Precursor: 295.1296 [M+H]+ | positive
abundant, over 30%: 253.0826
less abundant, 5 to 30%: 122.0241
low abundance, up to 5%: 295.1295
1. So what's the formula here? C14H18N2O5
2. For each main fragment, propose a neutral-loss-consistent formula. 253.0826 C11H13N2O5+, 122.0241 C6H4NO2+
3. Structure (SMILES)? CC(C)Oc1ccc(C(=O)N2CCOCC2C(=O)O)cn1
4. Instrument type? Bruker timsTOF Pro 2
5. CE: 20 eV
6. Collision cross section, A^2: 172.3
